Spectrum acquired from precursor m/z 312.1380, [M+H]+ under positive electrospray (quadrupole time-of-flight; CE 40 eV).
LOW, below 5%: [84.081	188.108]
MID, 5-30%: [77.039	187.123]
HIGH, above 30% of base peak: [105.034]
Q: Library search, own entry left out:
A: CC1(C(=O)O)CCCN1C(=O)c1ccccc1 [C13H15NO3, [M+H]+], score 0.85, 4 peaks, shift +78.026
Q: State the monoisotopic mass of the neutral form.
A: 311.1304
Q: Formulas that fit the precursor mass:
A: C14H21N3O3S (+1.2 ppm), C14H21F4NS (-7.6 ppm), C10H23ClN5O2P (+9.4 ppm); 35 CHNOPSFCl formulas within 10 ppm
Q: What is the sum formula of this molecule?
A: C14H21N3O3S
Q: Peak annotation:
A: 187.123 C12H15N2+; 105.034 C7H5O+; 77.039 C6H5+
Q: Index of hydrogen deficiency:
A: 6
Q: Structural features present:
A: amide; sulfonamide; benzene ring; piperidine
Q: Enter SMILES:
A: CN(C)S(=O)(=O)NC1CCCN(C(=O)c2ccccc2)C1
